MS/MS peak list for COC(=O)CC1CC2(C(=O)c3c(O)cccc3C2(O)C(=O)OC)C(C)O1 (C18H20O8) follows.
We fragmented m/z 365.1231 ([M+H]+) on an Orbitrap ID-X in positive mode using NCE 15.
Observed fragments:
227.0707 4
239.0343 3
243.0658 15
247.0608 5
248.0691 3
255.0654 2
257.0448 3
271.0607 63
273.0763 9
283.0608 7
287.0919 2
289.0713 25
291.0870 4
301.0711 3
303.0872 100
305.1024 4
315.0873 6
321.0976 9
333.0976 6
365.1228 2
